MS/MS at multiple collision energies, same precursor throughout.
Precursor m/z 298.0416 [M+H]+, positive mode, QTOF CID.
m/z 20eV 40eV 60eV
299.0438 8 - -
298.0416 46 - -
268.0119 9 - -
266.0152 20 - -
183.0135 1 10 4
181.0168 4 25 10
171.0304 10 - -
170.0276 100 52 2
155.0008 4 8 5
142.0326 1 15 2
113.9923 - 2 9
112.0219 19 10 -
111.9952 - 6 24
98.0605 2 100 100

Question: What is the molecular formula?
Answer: C12H12ClN3O2S
Question: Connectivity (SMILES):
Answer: COCc1nc(C)c(C(=O)Nc2ncccc2Cl)s1
